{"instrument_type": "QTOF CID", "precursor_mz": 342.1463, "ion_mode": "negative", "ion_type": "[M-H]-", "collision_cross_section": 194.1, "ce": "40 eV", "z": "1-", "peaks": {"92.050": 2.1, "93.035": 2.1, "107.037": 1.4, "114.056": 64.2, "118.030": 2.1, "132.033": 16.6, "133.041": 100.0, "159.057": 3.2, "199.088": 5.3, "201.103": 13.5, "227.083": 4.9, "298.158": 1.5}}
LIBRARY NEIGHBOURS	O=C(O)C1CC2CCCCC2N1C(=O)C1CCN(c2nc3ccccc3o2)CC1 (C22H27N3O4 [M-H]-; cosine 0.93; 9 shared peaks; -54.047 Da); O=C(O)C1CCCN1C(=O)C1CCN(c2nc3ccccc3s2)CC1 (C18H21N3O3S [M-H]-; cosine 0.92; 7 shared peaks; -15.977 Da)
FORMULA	C18H21N3O4
SMILES	O=C(O)C1CCCN1C(=O)C1CCN(c2nc3ccccc3o2)CC1
